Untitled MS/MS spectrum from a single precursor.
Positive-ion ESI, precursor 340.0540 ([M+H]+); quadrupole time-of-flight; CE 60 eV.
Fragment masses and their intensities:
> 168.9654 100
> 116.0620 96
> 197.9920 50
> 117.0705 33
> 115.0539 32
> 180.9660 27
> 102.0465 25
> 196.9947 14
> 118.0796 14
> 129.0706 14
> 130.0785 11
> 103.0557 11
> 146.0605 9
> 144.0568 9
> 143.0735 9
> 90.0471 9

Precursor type [M+H]+; M(neutral) = 340.0540 - 1.0073 = 339.0467 Da.
Elemental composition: C15H18BrNO3, -0.8 ppm, RDBE 7.
With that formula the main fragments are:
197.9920 C8H9BrN+, loss of C7H10O3
168.9654 C7H6Br+, loss of C8H13NO3
117.0705 C9H9+, loss of C6H10BrNO3
116.0620 C9H8+, loss of C6H11BrNO3
115.0539 C9H7+, loss of C6H12BrNO3
Everything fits c1cc(Br)ccc1C1(C)CC(=O)N(CC(O)CC)C1=O, a C15H18BrNO3 molecule.
